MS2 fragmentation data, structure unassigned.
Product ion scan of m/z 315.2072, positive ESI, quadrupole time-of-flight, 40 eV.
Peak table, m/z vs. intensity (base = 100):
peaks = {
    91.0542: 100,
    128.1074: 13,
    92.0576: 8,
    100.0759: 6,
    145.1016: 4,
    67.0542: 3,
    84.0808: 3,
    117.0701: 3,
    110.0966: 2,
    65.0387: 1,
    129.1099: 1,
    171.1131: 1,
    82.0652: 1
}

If [M+H]+ is correct, the neutral compound is 315.2072 - 1.0073 = 314.1999 Da.
Tolerance 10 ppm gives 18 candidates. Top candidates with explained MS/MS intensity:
C19H26N2O2 +1.6 ppm, 94%
C16H27FN2O3 -2.1 ppm, 89%
C12H23FN8O +6.5 ppm, 93%
Rather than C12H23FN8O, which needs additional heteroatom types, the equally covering C19H26N2O2 is selected (+1.6 ppm, RDBE 8).
Fragment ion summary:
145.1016 C11H13+, loss of C8H14N2O2
128.1074 C7H14NO+, loss of C12H13NO
100.0759 C5H10NO+, loss of C14H17NO; methylene-morpholinium
91.0542 C7H7+, loss of C12H20N2O2; benzyl/tropylium
67.0542 C5H7+, loss of C14H20N2O2
Correct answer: O=C(NC(c1ccccc1)C1CCC1)N1CCOC2(CCC2)C1 with formula C19H26N2O2
